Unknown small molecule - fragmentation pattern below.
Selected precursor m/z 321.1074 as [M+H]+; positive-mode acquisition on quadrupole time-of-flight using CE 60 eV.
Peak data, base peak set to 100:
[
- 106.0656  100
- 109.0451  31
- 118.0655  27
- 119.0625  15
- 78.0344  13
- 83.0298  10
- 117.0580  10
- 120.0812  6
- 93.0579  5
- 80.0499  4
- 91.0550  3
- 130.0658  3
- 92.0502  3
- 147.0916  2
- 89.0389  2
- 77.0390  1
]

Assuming [M+H]+, what neutral mass results? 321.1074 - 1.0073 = 320.1001 Da.
Of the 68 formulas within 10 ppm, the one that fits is C16H17FN2O2S (+2.0 ppm, RDBE 9).
Fragment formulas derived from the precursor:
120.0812 C8H10N+, loss of C8H8FNO2S
118.0655 C8H8N+, loss of C8H10FNO2S
109.0451 C7H6F+, loss of C9H12N2O2S; fluorobenzyl
106.0656 C7H8N+, loss of C9H10FNO2S
80.0499 C5H6N+, loss of C11H12FNO2S
These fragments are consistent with 2-[1-(4-fluoro-2-methylbenzenesulfonyl)pyrrolidin-3-yl]pyridine, C16H17FN2O2S (Cc1cc(F)ccc1S(=O)(=O)N1CCC(c2ccccn2)C1).
